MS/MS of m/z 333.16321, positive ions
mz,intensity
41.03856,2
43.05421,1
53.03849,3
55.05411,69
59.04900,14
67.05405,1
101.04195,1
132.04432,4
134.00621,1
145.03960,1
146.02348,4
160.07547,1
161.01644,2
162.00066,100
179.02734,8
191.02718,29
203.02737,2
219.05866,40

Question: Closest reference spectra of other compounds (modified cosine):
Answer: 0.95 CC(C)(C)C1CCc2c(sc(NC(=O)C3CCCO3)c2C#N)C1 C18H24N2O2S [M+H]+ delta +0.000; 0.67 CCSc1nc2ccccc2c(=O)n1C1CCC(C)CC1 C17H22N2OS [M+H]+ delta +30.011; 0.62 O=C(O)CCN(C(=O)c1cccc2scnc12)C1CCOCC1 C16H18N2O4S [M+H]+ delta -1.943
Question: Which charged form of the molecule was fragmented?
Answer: [M+H]+
Question: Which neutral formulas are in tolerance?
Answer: C18H24N2O2S (+0.3 ppm), C16H18F2N6 (-0.5 ppm), C10H20N8O5 (+0.8 ppm), C15H25FN2O3S (-3.2 ppm); 28 CHNOPSFCl formulas within 5 ppm
Question: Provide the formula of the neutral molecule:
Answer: C18H24N2O2S
Question: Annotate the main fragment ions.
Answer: 219.05866 C11H11N2OS+, 191.02718 C9H7N2OS+, 179.02734 C8H7N2OS+, 162.00066 C8H4NOS+, 59.04900 C3H7O+, 55.05411 C4H7+
Question: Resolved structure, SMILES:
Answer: CC(C)OCCCn1c(SCC2CC2)nc2ccccc2c1=O
Question: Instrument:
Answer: Orbitrap ID-X
Question: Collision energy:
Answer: 60% (normalized)
